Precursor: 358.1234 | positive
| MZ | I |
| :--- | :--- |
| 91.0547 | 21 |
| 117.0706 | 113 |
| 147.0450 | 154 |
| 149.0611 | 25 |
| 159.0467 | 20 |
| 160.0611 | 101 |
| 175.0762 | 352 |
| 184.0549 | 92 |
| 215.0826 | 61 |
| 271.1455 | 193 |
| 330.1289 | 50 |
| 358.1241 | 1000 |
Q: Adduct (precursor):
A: [M+H]+
Q: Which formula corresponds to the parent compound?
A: C18H19N3O3S
Q: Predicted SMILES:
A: CCc1ccc2oc(C(=O)Nc3nnc(CC(C)C)s3)cc(=O)c2c1
Q: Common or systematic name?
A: 6-ethyl-N-[5-(2-methylpropyl)-1,3,4-thiadiazol-2-yl]-4-oxo-4H-chromene-2-carboxamide
Q: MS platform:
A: Bruker timsTOF Pro 2
Q: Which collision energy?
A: stepped 20/40/60 eV
Q: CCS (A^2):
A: 193.5
